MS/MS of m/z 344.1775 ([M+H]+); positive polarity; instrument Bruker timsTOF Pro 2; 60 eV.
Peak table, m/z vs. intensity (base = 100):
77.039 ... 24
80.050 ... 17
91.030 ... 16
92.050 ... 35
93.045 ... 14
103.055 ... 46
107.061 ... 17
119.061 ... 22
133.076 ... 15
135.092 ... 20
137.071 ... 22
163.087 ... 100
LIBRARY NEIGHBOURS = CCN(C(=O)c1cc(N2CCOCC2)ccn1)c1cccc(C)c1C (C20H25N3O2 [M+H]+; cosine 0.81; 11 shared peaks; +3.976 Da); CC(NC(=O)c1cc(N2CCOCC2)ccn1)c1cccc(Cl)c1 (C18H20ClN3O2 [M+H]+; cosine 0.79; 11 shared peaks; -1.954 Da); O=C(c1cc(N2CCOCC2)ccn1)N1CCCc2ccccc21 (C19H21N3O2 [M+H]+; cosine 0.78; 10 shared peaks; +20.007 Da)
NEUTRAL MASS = 343.1696
CANDIDATE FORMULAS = C12H22FN9S (-0.2 ppm), C19H22FN3O2 (+1.8 ppm), C12H27F2N5S2 (+7.7 ppm); 44 CHNOPSFCl formulas within 10 ppm
FORMULA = C19H22FN3O2
FRAGMENTS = 163.087 C9H11N2O+; 119.061 C7H7N2+; 103.055 C8H7+
SMILES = CN(CCc1ccc(F)cc1)C(=O)c1cc(N2CCOCC2)ccn1
NAME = N-[2-(4-fluorophenyl)ethyl]-N-methyl-4-(morpholin-4-yl)pyridine-2-carboxamide
